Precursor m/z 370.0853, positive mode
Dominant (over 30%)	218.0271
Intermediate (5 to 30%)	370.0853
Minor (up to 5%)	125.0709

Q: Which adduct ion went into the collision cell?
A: [M+H]+
Q: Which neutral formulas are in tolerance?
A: C18H15N3O4S (-0.8 ppm), C22H7N7 (+4.7 ppm), C14H22F2NO2PS2 (-4.7 ppm); 65 CHNOPSFCl formulas within 5 ppm
Q: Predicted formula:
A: C18H15N3O4S
Q: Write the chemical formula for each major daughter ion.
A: 218.0271 C11H8NO2S+
Q: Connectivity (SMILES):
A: COc1ncccc1NC(=O)CN1c2cccc3cccc(c23)S1(=O)=O
Q: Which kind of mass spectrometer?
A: Orbitrap ID-X
Q: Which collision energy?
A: 20% (normalized)
